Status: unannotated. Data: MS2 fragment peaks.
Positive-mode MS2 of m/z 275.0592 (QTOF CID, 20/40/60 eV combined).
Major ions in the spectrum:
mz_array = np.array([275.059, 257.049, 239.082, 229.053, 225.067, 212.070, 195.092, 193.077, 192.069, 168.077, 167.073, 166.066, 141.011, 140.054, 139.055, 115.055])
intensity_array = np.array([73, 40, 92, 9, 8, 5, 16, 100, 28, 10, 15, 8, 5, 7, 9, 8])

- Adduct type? [M+H]+
- State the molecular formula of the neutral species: C14H11ClN2O2
- What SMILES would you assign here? CC(=Cc1ccc(C(=O)O)cc1Cl)c1cnccn1
